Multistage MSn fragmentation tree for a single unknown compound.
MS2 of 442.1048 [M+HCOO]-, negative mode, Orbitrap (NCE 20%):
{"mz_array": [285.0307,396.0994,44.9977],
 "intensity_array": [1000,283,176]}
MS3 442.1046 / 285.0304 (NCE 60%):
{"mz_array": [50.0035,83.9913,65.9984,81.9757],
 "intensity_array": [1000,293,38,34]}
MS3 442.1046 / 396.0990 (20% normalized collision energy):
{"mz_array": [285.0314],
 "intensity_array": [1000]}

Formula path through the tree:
C19H19F3N3O4S-, minus CH2O2 gives C18H17F3N3O2S-
{"formula": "C18H18F3N3O2S", "smiles": "O=C(NCc1cccc(C(F)(F)F)c1)c1csc(C(=O)NC2CCCC2)n1", "name": "N2-CYCLOPENTYL-N4-{[3-(TRIFLUOROMETHYL)PHENYL]METHYL}-1,3-THIAZOLE-2,4-DICARBOXAMIDE"}
